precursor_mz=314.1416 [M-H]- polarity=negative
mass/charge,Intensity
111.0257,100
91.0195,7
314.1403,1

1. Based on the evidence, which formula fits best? C16H18FN5O
2. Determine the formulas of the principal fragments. 111.0257 C6H4FO-; 91.0195 C6H3O-
3. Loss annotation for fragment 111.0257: C10H13N5
4. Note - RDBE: 10
5. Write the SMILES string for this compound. CCc1cc(NC(C)COc2cccc(F)c2)n2ncnc2n1
6. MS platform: Bruker timsTOF Pro 2
7. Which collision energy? 20/40/60 eV combined
8. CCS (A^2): 180.7
